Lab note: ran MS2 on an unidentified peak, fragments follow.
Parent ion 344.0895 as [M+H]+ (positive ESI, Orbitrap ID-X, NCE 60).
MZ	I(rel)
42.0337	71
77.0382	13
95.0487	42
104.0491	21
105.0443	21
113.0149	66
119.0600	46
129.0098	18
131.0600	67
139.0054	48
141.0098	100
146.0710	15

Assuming [M+H]+, what neutral mass results? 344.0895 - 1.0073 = 343.0822 Da.
Taking C16H14ClN5O2 from the 43 candidates at 5 ppm (-4.0 ppm error, RDBE 12).
Diagnostic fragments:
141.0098 C7H6ClO+, loss of C9H9N5O
113.0149 C6H6Cl+, loss of C10H9N5O2
104.0491 C7H6N+, loss of C9H9ClN4O2
95.0487 C6H7O+, loss of C10H8ClN5O
42.0337 C2H4N+, loss of C14H11ClN4O2
Annotated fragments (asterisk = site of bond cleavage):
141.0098 *COc1ccc(Cl)cc1
113.0149 *c1ccc(Cl)cc1
95.0487 *Oc1ccc(*)cc1
Best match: O=C(COc1ccc(Cl)cc1)NCc1nnnn1-c1ccccc1 [C16H14ClN5O2]
